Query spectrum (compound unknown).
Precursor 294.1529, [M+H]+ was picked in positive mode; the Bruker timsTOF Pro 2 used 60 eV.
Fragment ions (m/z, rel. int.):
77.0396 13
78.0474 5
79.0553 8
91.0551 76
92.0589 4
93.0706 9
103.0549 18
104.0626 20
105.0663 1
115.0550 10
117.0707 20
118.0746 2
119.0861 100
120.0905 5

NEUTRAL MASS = 293.1449
PRECURSOR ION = C16H24NO2S+
FRAGMENTS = 119.0861 C9H11+, 117.0707 C9H9+, 104.0626 C8H8+, 103.0549 C8H7+, 91.0551 C7H7+
DIAGNOSTIC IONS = 91.0551 = benzyl/tropylium; 77.0396 = phenyl
FORMULA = C16H23NO2S
RDBE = 6
GROUPS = amide; benzene ring
SMILES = Cc1ccc(C)c(CS(=O)CC(=O)NC2CCCC2)c1
